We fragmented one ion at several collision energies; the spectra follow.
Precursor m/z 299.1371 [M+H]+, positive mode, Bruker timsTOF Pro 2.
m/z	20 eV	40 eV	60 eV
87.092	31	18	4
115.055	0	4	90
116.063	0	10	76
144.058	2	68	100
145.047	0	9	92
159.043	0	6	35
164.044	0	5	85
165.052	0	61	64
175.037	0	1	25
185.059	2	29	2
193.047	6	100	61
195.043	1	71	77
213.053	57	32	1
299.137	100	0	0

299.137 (C15H18F3N2O+) is most intense at low collision energy but is overtaken by 144.058 (C10H8O+) at high collision energy.
Exercise: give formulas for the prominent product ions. 213.053 C11H8F3O+; 195.043 C11H6F3+; 193.047 C11H7F2O+; 185.059 C10H8F3+; 159.043 C8H6F3+; 144.058 C10H8O+; 87.092 C4H11N2+
What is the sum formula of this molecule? C15H17F3N2O
Assigned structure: NC1CCN(C(=O)C2CC2c2cccc(C(F)(F)F)c2)C1
What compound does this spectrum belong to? 1-{2-[3-(trifluoromethyl)phenyl]cyclopropanecarbonyl}pyrrolidin-3-amine
